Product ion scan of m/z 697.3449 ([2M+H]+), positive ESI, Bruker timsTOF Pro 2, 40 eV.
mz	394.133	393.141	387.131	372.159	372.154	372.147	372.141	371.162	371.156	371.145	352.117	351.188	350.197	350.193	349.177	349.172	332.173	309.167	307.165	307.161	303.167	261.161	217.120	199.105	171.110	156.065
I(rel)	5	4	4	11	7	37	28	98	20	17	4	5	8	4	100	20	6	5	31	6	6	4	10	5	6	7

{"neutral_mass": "348.1685", "formula": "C18H24N2O5", "smiles": "CC(=O)N(CC(=O)O)CC1CN(C(=O)Cc2ccccc2C)CCO1"}
